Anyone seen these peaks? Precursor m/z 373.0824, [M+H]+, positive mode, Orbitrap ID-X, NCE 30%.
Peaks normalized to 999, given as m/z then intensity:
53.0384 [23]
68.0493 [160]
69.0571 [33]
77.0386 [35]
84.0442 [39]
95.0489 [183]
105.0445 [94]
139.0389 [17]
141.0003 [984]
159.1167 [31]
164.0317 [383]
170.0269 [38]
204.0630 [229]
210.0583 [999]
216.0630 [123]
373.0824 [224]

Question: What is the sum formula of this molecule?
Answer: C16H15F3N2O3S
Question: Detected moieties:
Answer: sulfonamide, benzene ring, pyridine, pyrrolidine, trifluoromethyl
Question: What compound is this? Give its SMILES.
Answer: c1ccccc1S(=O)(=O)N1CCC(Oc2cc(C(F)(F)F)ccn2)C1
